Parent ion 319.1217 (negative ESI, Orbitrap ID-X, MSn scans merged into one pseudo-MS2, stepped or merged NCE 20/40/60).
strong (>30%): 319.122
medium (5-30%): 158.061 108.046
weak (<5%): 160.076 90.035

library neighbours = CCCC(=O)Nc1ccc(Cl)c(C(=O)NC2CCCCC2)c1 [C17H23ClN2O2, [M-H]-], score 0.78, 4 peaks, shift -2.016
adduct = [M-H]-
neutral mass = 320.1292
candidate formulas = C16H21N2O3P (0.0 ppm), C17H21ClN2O2 (-0.6 ppm), C15H17FN4O3 (+1.6 ppm), C12H22Cl2N6 (+2.1 ppm), C15H25FO2S2 (+3.0 ppm); 23 CHNOPSFCl formulas within 5 ppm
formula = C17H21ClN2O2
precursor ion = C17H20ClN2O2-
fragments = 160.076 C10H10NO-; 158.061 C10H8NO-
rdbe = 8
smiles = C(=O)(NC1CCCCC1)c1cc(NC(=O)C2CC2)ccc1Cl
